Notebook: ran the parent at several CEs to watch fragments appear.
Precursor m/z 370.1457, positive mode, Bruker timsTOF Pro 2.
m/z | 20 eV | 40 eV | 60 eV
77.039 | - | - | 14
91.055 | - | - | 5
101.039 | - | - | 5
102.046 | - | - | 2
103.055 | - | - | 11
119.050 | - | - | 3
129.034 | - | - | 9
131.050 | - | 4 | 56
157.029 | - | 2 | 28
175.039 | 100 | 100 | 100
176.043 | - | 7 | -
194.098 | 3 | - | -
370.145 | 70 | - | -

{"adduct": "[M+H]+", "fragments": "175.039 C10H7O3+; 157.029 C10H5O2+; 131.050 C9H7O+; 103.055 C8H7+; 77.039 C6H5+", "formula": "C21H20FNO4", "smiles": "c1cc(CN2CCC(Oc3ccc(F)cc3)CC2)cc2cc(C(=O)O)oc12"}
